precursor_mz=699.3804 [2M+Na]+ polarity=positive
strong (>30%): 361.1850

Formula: C16H26N4O4
Fragments: 361.1850 C16H26N4NaO4+
Instrument: Bruker timsTOF Pro 2
Collision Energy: 60 eV
Ccs: 276.6
